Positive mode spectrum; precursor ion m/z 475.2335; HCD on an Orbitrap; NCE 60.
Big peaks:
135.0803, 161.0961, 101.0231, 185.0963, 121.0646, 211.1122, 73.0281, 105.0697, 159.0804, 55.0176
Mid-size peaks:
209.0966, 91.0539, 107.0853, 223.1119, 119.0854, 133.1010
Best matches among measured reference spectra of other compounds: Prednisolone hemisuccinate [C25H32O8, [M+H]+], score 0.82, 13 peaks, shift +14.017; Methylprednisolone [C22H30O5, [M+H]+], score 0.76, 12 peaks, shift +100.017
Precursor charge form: [M+H]+
What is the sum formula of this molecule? C26H34O8
Key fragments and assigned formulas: 185.0963 C13H13O+; 161.0961 C11H13O+; 135.0803 C9H11O+; 121.0646 C8H9O+; 101.0231 C4H5O3+
To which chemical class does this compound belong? Pregnane steroids
Functional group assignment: carboxylic acid, ester, ketone, alcohol, steroid-type tetracycle
Report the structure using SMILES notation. CC1CC2C(C(O)CC3(C)C2CCC3(O)C(=O)COC(=O)CCC(=O)O)C2(C)C=CC(=O)C=C12
Known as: Methylprednisolone hemisuccinate
